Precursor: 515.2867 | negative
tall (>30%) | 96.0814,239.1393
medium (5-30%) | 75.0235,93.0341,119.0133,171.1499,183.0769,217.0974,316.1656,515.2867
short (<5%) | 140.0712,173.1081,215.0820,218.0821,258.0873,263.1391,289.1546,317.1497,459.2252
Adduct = [M-H]-
Formula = C27H40N4O6
Fragments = 316.1656 C17H22N3O3-, 239.1393 C12H19N2O3-, 96.0814 C6H10N-
Smiles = CCCCN1C(=O)C(=CC=CC2C(=O)N(CCCC)C(=O)N(CCCC)C2=O)C(=O)N(CCCC)C1=O
Name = DiBAC4(3)
Instrument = Orbitrap ID-X
Collision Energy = NCE 60
